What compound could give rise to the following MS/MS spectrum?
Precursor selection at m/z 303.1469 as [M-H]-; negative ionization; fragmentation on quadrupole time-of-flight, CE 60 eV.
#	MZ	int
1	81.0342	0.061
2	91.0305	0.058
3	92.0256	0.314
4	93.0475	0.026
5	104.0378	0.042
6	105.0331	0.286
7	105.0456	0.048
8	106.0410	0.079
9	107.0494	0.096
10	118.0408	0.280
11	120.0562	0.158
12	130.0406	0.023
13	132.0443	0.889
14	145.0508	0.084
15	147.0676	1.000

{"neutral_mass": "304.1535", "formula": "C15H20N4O3", "groups": "carboxylic acid, aniline nitrogen, pyrazole", "smiles": "Cc1cc2c(NCC(C(=O)O)C3CCOCC3)nccn2n1"}
